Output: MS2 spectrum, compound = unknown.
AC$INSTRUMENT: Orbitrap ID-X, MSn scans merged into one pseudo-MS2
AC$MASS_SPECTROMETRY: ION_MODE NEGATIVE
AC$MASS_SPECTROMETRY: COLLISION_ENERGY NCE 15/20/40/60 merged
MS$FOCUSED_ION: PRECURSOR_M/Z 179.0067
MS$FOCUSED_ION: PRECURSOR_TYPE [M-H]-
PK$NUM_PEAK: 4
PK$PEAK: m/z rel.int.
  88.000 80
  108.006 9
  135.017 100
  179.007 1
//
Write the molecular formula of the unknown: C5H3F3N2O2. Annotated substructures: carboxylic acid, pyrazole, trifluoromethyl. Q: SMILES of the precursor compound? O=C(O)c1[nH]ncc1C(F)(F)F.
